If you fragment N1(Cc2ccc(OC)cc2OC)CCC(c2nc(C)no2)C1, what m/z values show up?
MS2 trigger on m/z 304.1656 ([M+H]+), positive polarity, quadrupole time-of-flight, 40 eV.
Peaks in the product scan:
151.0757:100[C9H11O2+] 121.0655:80[C8H9O+] 91.0552:16[C7H7+] 77.0387:3[C6H5+]
